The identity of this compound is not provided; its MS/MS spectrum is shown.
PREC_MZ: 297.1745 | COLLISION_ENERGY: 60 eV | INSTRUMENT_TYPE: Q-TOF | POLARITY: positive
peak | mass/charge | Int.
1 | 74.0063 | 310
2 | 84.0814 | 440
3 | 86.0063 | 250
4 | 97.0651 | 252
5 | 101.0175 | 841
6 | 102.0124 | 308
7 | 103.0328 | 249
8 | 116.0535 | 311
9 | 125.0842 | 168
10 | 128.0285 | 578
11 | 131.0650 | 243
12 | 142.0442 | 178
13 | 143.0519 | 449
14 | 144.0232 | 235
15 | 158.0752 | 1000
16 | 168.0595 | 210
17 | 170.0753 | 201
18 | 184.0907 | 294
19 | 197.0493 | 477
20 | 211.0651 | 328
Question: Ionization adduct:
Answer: [M+H]+
Question: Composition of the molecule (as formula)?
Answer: C14H24N4OS
Question: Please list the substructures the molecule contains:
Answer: lactam, aniline nitrogen, piperazine
Question: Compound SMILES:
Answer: CC(C)CC1C(=O)NCCN1c1nc(C(C)(C)C)ns1
